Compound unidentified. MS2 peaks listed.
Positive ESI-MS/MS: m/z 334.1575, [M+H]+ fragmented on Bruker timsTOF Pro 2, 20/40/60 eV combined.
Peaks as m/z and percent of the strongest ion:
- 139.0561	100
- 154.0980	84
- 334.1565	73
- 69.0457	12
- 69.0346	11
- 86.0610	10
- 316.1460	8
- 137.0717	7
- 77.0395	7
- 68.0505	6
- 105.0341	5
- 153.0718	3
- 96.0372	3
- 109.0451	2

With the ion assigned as [M+H]+, the free molecule has mass 334.1575 - 1.0073 = 333.1502.
Mass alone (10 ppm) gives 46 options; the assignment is C17H20FN3O3, error +4.1 ppm, RDBE 9.
Main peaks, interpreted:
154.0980 C7H12N3O+, loss of C10H9FO2
139.0561 C8H8FO+, loss of C9H13N3O2
86.0610 C4H8NO+, loss of C13H13FN2O2
69.0457 C3H5N2+, loss of C14H16FNO3
69.0346 C4H5O+, loss of C13H16FN3O2
Portions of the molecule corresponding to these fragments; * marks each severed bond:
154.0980 *NC1CC(O)C1n1cccn1
139.0561 *Cc1ccc(OC)c(F)c1
86.0610 *NC1CC(O)C1*
69.0457 *n1cccn1
Assigned: 3-(3-fluoro-4-methoxyphenyl)-N-[(1S,2R,3R)-3-hydroxy-2-(1H-pyrazol-1-yl)cyclobutyl]propanamide / C17H20FN3O3 / C1(NC(=O)CCc2ccc(OC)c(F)c2)CC(O)C1n1cccn1
